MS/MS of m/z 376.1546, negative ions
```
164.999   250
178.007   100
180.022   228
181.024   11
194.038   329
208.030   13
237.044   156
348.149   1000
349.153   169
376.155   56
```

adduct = [M-H]-
candidate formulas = C18H24ClN5O2 (+0.1 ppm), C12H24F4N5O2P (+4.0 ppm), C16H23N7O2S (-4.0 ppm); 80 CHNOPSFCl formulas within 10 ppm
formula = C18H24ClN5O2
precursor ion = C18H23ClN5O2-
smiles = CCN1CCC(NC(=O)Cn2cc(-c3ccc(Cl)c(OC)c3)nn2)CC1
name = 2-[4-(4-chloro-3-methoxyphenyl)-1H-1,2,3-triazol-1-yl]-N-(1-ethylpiperidin-4-yl)acetamide
instrument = Bruker timsTOF Pro 2
collision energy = stepped 20/40/60 eV
ccs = 200.7
